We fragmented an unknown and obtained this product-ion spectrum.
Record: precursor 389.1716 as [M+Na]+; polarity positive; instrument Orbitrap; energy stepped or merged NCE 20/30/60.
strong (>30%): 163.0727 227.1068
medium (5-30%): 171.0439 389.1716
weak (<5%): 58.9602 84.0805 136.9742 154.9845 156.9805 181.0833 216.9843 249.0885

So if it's [M+Na]+, the molecule itself is 389.1716 - 22.9892 = 366.1824 Da.
My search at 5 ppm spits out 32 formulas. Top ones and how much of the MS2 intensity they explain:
C17H27N4O3P +0.8 ppm, 94%
C23H26O4 -2.0 ppm, 94%
C14H28FN4O4P -2.3 ppm, 96%
C21H25F3O2 +4.7 ppm, 94%
Candidate C23H26O4 preferred (-2.0 ppm, RDBE 11); candidates such as C14H28FN4O4P achieve the same coverage only with more heteroatom kinds.
Identify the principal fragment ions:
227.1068 C15H15O2+, loss of C8H11NaO2
171.0439 C11H7O2+, loss of C12H19NaO2
163.0727 C8H12NaO2+, loss of C15H14O2
Likely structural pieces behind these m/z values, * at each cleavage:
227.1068 *C1C2=C(CC(C)(C)CC2=O)Oc2ccccc21
163.0727 *C1C(=O)CC(C)(C)CC1=O
Compound: CC1(C)CC(=O)C(C2C3=C(CC(C)(C)CC3=O)Oc3ccccc32)C(=O)C1; Formula: C23H26O4
What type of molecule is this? Organoheterocyclic compounds > Benzopyrans > 1-benzopyrans
